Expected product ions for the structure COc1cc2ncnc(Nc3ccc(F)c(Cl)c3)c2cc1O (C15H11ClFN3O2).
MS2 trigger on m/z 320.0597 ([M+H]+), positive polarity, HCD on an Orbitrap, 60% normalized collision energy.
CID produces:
214.0779 [3] 224.0625 [3] [C13H7FN3+] 233.0283 [3] 240.0575 [2] 241.0652 [2] 242.0730 [5] [C13H9FN3O+] 248.0390 [22] 250.0310 [3] 259.0315 [3] 260.0392 [4] [C13H8ClFN3+] 262.0183 [2] 269.0604 [19] [C14H8FN3O2+] 270.0681 [3] [C14H9FN3O2+] 276.0344 [53] [C13H8ClFN3O+] 277.0422 [20] 284.0841 [3] [C15H11FN3O2+] 288.0345 [10] [C14H8ClFN3O+] 304.0293 [100] [C14H8ClFN3O2+] 305.0373 [18] [C14H9ClFN3O2+] 320.0608 [6] [C15H12ClFN3O2+]
